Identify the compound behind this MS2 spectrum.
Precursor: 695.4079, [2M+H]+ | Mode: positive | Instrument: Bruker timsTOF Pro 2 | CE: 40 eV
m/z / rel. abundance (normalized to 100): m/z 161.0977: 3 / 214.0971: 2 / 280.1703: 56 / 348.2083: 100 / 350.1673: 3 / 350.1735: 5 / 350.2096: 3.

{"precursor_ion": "C44H51N6O2+", "formula": "C22H25N3O", "rdbe": "12", "groups": "amide, benzene ring, imidazole", "name": "4-tert-butyl-N-({4-[(1H-imidazol-1-yl)methyl]phenyl}methyl)benzamide", "smiles": "CC(C)(C)c1ccc(C(=O)NCc2ccc(Cn3ccnc3)cc2)cc1"}
